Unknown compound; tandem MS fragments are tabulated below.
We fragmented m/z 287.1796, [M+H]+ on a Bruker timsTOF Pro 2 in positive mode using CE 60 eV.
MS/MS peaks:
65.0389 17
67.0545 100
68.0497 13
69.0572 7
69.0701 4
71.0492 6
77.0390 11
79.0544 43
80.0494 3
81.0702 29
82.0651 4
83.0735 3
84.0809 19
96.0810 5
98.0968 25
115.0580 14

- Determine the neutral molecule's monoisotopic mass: 286.1715
- Precursor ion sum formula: C14H27N2O2S+
- Main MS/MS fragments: 98.0968 C6H12N+, 84.0809 C5H10N+, 81.0702 C6H9+, 79.0544 C6H7+, 67.0545 C5H7+
- formula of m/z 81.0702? C6H9+
- Loss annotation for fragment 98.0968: C8H15NO2S
- Provide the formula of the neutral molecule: C14H26N2O2S
- Total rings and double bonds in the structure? 3
- Predicted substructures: methoxy; urea; thioether
- Connectivity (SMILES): COCCC1(CNC(=O)NC2CCCC2SC)CC1
